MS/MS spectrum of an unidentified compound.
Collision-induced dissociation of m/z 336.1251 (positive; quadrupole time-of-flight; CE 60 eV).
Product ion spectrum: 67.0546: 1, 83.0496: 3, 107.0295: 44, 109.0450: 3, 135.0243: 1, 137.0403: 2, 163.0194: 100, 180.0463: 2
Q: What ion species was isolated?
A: [M+H]+
Q: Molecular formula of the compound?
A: C17H18FNO5
Q: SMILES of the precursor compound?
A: O=C(O)CCN(C(=O)c1cc2cc(F)ccc2o1)C1CCOCC1
Q: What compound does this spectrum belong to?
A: 3-[1-(5-fluoro-1-benzofuran-2-yl)-N-(oxan-4-yl)formamido]propanoic acid
